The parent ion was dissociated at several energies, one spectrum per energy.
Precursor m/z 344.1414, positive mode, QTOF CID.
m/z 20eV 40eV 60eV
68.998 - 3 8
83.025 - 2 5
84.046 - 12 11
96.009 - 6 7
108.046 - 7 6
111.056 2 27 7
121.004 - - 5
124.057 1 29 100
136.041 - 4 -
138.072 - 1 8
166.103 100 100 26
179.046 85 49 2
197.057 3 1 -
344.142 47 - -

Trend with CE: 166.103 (C10H13FN+) dominant early, 124.057 (C7H7FN+) dominant late.
{"adduct": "[M+H]+", "fragments": "179.046 C8H7N2O3+; 166.103 C10H13FN+; 124.057 C7H7FN+", "formula": "C18H18FN3O3", "smiles": "CC1(C)CN(C(=O)c2c[nH]c(=O)n(C3CC3)c2=O)c2cc(F)ccc21"}
